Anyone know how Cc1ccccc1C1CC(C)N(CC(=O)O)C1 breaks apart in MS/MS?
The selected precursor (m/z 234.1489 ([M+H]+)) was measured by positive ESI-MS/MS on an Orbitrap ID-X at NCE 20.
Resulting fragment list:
Ion m/z | Int. | ion
:-: | :-: | :-:
56.0495 | 4 | C3H6N+
102.0549 | 54 | C4H8NO2+
105.0699 | 2 | C8H9+
159.1169 | 13 | C12H15+
188.1436 | 8 | C13H18N+
192.1021 | 2 | C11H14NO2+
234.1490 | 100 | C14H20NO2+
